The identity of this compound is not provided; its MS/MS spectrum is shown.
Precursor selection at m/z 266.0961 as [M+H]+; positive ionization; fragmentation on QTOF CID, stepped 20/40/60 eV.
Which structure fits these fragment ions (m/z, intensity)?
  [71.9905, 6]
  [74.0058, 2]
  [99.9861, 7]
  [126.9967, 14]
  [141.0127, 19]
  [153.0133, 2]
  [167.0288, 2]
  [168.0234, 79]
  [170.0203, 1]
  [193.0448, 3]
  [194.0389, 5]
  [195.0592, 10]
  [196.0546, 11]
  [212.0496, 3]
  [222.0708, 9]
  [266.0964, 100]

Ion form [M+H]+; neutral M computed as 266.0961 - 1.0073 = 265.0888.
Tolerance 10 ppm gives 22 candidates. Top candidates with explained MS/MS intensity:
C12H15N3O2S +1.2 ppm, 100%
C10H17FNO4P +3.4 ppm, 91%
C7H16ClN7S +4.5 ppm, 93%
C9H13F2N3O4 +5.3 ppm, 90%
Assigned: C12H15N3O2S; ppm error +1.2; rings + double bonds 7.
Fragment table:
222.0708 C10H12N3OS+, loss of C2H4O
196.0546 C8H10N3OS+, loss of C4H6O
194.0389 C8H8N3OS+, loss of C4H8O
168.0234 C6H6N3OS+, loss of C6H10O
Final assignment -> 5-[2-(cyclopropylmethoxy)ethyl]-3-methyl-4H,5H-[1,2]thiazolo[5,4-d]pyrimidin-4-one, C12H15N3O2S, O=c1c2c(C)nsc2ncn1CCOCC1CC1
